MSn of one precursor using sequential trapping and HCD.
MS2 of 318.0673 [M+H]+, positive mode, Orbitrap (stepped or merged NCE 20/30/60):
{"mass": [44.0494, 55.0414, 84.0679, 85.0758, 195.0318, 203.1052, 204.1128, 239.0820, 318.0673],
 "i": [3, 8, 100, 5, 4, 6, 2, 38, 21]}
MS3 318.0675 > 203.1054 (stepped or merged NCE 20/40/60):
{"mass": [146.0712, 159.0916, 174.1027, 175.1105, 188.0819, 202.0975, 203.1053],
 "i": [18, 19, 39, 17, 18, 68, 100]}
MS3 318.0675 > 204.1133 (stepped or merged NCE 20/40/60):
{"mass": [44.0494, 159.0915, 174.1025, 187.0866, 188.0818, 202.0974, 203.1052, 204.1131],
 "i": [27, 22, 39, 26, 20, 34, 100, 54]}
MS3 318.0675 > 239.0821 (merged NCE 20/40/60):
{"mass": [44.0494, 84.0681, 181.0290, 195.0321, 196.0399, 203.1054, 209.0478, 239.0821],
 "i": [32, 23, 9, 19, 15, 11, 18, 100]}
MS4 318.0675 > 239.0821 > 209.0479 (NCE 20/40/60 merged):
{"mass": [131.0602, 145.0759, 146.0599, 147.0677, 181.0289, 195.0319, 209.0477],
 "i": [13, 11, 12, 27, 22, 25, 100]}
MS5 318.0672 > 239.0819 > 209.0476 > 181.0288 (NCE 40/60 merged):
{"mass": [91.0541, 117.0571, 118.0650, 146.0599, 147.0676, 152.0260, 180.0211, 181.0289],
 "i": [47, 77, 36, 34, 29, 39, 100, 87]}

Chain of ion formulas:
C12H17ClN3O3S+ -(CH4ClO2S)-> C11H13N3O+
C12H17ClN3O3S+ -(CH3ClO2S)-> C11H14N3O+
C12H17ClN3O3S+ -(CH3O2S)-> C11H14ClN3O+ -(CH4N)-> C10H10ClN2O+ -(CH2N)-> C9H8ClNO+
1. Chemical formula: C12H16ClN3O3S
2. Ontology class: Benzenoids > Benzene and substituted derivatives > Sulfanilides
3. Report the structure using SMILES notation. Cc1c(OCC2=NCCN2)ccc(Cl)c1NS(C)(=O)=O
4. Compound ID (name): Dabuzalgron
